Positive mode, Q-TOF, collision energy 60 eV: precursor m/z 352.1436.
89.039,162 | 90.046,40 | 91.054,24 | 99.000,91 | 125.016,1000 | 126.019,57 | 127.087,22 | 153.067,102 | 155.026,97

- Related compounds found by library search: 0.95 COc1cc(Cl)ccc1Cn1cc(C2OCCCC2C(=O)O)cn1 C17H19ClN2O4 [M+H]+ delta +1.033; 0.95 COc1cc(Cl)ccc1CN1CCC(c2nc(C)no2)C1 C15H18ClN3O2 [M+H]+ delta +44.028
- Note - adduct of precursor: [M+H]+
- What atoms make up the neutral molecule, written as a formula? C17H22ClN3O3
- Degrees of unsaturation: 8
- Elucidated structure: COc1cc(Cl)ccc1CNC(=O)N1CC(NC(=O)C2CCC2)C1
